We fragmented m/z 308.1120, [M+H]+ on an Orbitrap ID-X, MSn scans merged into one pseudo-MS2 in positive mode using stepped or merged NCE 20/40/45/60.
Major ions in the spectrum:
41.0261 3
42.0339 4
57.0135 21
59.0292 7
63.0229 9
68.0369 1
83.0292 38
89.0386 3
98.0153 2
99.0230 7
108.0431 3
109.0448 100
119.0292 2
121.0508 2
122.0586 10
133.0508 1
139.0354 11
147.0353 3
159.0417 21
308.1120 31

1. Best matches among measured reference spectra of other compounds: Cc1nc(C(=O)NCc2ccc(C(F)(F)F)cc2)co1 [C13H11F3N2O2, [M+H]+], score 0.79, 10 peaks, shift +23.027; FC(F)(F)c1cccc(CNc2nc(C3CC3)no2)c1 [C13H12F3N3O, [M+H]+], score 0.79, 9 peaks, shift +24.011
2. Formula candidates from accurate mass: C8H20ClF2N5OS (+0.7 ppm), C14H12F3N5 (+0.8 ppm), C10H17F4NO5 (+1.4 ppm), C16H18FNO2S (+1.6 ppm), C11H13F4N5O (-2.9 ppm); 15 CHNOPSFCl formulas within 5 ppm
3. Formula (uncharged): C14H12F3N5
4. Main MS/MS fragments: 159.0417 C8H6F3+; 139.0354 C8H5F2+; 109.0448 C7H6F+
5. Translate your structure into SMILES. Cc1cc(NCc2ccc(C(F)(F)F)cc2)n2ncnc2n1
